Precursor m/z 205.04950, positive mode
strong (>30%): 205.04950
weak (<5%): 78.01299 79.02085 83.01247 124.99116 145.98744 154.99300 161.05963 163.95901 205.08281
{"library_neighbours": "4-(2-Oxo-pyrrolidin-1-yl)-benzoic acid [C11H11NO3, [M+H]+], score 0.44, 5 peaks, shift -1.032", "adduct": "[M+H]+", "neutral_mass": "204.0423", "formula": "C11H8O4", "precursor_ion": "C11H9O4+", "name": "3-methyl-4-oxo-4H-chromene-2-carboxylic acid", "smiles": "Cc1c(C(=O)O)oc2ccccc2c1=O", "instrument": "Orbitrap ID-X", "collision_energy": "NCE 20"}
